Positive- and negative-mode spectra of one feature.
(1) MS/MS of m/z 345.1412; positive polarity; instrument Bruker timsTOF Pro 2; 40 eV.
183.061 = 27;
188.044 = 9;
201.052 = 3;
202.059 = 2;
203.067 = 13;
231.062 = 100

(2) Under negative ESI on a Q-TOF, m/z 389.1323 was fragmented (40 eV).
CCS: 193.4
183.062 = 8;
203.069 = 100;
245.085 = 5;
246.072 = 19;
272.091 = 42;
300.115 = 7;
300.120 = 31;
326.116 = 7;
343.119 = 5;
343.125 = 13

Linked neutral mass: 344.1339 from 345.1412 as [M+H]+; 344.1341 from 389.1323 as [M+HCOO]-
FORMULA: C19H18F2N2O2
FRAGMENTS: from the [M+H]+ precursor, 231.062 C14H9F2O+; 203.067 C13H9F2+; 201.052 C13H7F2+; 188.044 C12H6F2+
SMILES: Cc1cc(F)ccc1-c1ccc(C(=O)N2CCC(C(N)=O)C2)cc1F
